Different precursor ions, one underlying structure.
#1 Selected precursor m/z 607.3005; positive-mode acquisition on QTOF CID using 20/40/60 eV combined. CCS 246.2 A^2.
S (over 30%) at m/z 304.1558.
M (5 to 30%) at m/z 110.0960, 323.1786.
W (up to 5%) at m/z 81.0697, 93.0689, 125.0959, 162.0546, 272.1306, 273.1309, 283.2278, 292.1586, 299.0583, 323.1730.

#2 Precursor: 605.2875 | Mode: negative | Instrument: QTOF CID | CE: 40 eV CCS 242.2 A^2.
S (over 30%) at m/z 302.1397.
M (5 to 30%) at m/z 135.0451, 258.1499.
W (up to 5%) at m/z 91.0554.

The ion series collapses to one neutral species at 303.1466 from 607.3005 as [2M+H]+; 303.1474 from 605.2875 as [2M-H]-.
1. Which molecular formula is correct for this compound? C17H21NO4
2. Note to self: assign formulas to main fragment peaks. from the [2M-H]- precursor, 302.1397 C17H20NO4-, 258.1499 C16H20NO2-, 135.0451 C8H7O2-, 91.0554 C7H7-
3. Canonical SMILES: COC1CC(NC(=O)Cc2cccc(C(=O)O)c2)C12CCC2
